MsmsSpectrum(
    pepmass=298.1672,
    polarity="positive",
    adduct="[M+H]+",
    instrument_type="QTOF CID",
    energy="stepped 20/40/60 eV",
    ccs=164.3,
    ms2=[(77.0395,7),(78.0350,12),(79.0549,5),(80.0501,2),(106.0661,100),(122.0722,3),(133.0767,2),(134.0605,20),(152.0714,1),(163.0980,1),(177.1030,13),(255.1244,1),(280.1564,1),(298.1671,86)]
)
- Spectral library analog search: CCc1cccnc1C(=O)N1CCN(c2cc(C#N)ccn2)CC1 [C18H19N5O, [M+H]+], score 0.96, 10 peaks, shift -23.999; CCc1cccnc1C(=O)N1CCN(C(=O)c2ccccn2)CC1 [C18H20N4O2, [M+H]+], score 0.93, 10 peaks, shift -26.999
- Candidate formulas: C13H28FNOS2 (+1.0 ppm), C16H19N5O (+3.2 ppm), C10H21F2N5O3 (-4.5 ppm); 19 CHNOPSFCl formulas within 10 ppm
- Neutral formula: C16H19N5O
- Peak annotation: 177.1030 C10H13N2O+; 134.0605 C8H8NO+; 106.0661 C7H8N+
- Moieties: amide; pyridine; piperazine
- What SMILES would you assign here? c1ccnc(C(=O)N2CCN(c3cnccn3)CC2)c1CC
